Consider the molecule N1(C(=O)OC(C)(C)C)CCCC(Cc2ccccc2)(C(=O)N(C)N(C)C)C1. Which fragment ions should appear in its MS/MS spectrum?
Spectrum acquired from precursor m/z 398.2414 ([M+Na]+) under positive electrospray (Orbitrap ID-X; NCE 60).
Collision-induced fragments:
big peaks [30-100%] at m/z 298.189 / 198.088 / 174.128.
